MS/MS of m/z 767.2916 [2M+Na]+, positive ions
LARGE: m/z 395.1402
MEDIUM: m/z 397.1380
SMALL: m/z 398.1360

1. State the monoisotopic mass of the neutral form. 372.1508
2. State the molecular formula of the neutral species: C20H24N2O3S
3. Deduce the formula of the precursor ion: C40H48N4NaO6S2+
4. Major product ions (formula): 395.1402 C20H24N2NaO3S+
5. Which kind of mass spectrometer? Bruker timsTOF Pro 2
6. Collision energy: 40 eV
7. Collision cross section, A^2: 269.8
